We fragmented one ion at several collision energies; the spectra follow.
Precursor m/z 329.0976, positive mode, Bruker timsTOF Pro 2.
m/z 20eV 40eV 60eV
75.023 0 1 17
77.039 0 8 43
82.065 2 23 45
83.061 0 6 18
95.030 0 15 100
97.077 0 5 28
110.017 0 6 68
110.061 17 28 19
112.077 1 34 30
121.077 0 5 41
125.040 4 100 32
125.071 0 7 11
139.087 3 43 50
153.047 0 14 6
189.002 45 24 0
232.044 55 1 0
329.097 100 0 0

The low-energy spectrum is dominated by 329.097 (C14H18FN2O4S+), the high-energy spectrum by 95.030 (C6H4F+).
ADDUCT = [M+H]+
FORMULA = C14H17FN2O4S
SMILES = COc1cc(S(=O)(=O)N(C)Cc2c(C)noc2C)ccc1F
